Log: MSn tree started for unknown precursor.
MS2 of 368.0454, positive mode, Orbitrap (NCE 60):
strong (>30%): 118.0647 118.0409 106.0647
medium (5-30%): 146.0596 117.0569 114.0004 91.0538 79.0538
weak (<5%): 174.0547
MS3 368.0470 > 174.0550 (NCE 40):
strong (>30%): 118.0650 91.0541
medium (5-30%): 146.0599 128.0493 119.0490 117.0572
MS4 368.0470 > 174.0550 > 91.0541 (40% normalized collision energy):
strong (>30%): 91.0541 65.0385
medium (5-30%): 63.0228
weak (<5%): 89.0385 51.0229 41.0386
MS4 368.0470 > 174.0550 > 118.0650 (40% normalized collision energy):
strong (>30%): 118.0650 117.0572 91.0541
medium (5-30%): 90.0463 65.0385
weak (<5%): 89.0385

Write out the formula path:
C15H15ClN3O4S+ -(C5H7ClN2O2S)-> C10H8NO2+ -(C3HNO2)-> C7H7+
C15H15ClN3O4S+ -(C5H7ClN2O2S)-> C10H8NO2+ -(C2O2)-> C8H8N+
Ion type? [M+H]+
Molecular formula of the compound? C15H14ClN3O4S
What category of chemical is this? Carboxylic acids and derivatives / Amino acids, peptides, and analogues
State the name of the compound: cefaclor
Propose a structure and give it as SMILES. NC(C(=O)NC1C(=O)N2C(C(=O)O)=C(Cl)CSC12)c1ccccc1
